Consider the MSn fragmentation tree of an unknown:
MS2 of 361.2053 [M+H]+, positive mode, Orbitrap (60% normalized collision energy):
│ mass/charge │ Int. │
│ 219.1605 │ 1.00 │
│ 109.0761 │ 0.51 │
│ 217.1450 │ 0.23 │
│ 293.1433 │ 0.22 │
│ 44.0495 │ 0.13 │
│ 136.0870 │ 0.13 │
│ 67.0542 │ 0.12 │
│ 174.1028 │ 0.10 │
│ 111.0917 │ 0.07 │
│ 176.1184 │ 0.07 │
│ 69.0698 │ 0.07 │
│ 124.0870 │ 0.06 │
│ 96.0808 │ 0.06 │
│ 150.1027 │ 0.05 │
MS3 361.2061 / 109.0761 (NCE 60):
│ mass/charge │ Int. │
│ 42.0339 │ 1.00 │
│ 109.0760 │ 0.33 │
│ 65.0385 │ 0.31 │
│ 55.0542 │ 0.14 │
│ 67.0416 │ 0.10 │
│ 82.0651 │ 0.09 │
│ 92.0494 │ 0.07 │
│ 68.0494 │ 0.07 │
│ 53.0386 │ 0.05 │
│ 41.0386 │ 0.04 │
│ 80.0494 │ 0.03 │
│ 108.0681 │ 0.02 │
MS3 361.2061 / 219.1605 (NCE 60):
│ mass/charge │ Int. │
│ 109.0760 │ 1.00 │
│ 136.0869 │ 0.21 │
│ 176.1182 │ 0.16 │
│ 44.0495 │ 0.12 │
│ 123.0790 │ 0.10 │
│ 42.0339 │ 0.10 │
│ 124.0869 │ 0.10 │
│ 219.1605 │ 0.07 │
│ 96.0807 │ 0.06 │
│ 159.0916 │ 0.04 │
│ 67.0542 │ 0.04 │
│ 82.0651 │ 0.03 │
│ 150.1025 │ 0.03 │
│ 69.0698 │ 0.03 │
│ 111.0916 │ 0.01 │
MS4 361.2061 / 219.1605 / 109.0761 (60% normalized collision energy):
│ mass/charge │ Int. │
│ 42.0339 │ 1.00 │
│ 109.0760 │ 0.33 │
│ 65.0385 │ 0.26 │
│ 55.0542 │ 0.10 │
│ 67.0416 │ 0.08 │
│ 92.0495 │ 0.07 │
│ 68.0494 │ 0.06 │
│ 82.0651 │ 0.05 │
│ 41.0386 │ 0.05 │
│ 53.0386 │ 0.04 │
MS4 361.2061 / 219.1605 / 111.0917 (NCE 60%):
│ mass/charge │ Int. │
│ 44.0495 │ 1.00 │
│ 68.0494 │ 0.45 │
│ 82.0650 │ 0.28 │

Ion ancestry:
C19H29N4OS+, minus C13H20N2OS gives C6H9N2+
C19H29N4OS+, minus C7H10OS gives C12H19N4+, minus C6H10N2 gives C6H9N2+
C19H29N4OS+, minus C7H10OS gives C12H19N4+, minus C6H8N2 gives C6H11N2+
MolecularFormula:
C19H28N4OS
Putative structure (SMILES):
Cc1ncnc(N2CC3CN(C(=O)CSC4CCCC4)CC3C2)c1C
